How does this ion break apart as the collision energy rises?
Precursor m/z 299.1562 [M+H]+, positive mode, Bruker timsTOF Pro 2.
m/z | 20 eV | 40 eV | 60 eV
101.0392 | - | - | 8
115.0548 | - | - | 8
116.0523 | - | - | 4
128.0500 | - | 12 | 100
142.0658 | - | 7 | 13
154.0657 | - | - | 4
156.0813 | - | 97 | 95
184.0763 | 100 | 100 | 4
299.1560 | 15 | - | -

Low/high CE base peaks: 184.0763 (C12H10NO+) / 128.0500 (C9H6N+).
Neutral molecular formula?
C18H19FN2O
Connectivity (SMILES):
O=C(CCc1ccc2ccccc2n1)N1CC2C(CF)C2C1
